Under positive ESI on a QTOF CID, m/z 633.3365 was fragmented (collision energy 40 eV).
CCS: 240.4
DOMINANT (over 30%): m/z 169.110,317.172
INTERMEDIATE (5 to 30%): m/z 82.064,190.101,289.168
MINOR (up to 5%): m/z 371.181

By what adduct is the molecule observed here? [2M+H]+. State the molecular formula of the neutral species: C15H20N6O2. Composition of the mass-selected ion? C30H41N12O4+. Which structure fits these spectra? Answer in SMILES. O=C(c1[nH]nc2c1CCCC2)N1CCC(O)(Cn2ccnn2)C1. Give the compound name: 1-(4,5,6,7-tetrahydro-2H-indazole-3-carbonyl)-3-[(1H-1,2,3-triazol-1-yl)methyl]pyrrolidin-3-ol.
